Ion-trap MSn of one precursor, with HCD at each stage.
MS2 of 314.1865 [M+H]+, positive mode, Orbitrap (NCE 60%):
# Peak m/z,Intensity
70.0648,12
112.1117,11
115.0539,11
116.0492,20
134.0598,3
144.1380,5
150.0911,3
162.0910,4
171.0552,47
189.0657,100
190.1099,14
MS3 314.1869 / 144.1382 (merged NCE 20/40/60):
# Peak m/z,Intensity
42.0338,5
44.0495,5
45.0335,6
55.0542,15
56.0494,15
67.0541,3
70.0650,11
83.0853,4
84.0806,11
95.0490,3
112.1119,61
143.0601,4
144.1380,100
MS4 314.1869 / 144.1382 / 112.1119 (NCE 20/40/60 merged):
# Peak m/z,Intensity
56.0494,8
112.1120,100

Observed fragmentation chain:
C18H24N3O2+, minus C10H6N2O gives C8H18NO+, minus CH4O gives C7H14N+
FORMULA: C18H23N3O2
SMILES: COCCC1CCN(C(=O)c2cc(-c3ccccc3)n[nH]2)CC1
NAME: 4-(2-METHOXYETHYL)-1-(3-PHENYL-1H-PYRAZOLE-5-CARBONYL)PIPERIDINE
